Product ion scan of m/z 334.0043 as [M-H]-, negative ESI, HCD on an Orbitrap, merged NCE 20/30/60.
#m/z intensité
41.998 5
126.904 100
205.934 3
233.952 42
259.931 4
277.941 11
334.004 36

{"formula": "C10H14IN3O2", "groups": "carbamate, pyrazole", "smiles": "CC(C)(C)OC(=O)N1Cc2[nH]nc(I)c2C1"}
